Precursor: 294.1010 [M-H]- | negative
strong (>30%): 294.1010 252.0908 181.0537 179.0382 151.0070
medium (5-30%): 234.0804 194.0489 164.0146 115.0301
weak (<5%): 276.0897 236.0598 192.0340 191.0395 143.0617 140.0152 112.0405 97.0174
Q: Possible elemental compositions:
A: C14H18ClN3O2 (-1.6 ppm), C12H22FNO2S2 (+2.3 ppm), C9H18ClF4N3O (+2.8 ppm), C11H18FNO7 (+5.2 ppm), C13H23Cl2NO2 (-7.8 ppm); 30 CHNOPSFCl formulas within 10 ppm
Q: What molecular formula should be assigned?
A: C14H18ClN3O2
Q: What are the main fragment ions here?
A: 252.0908 C12H15ClN3O-, 234.0804 C12H13ClN3-, 181.0537 C9H10ClN2-, 179.0382 C9H8ClN2-, 151.0070 C7H4ClN2-
Q: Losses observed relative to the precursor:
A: C2H2O (ketene) to 252.0908
Q: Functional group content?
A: amide, aniline nitrogen, benzene ring, aryl chloride
Q: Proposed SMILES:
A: CC(=O)N(C)CC(=O)Nc1cc(Cl)ccc1NC1CC1
Q: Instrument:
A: Bruker timsTOF Pro 2
Q: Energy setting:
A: stepped 20/40/60 eV
Q: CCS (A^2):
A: 181.1
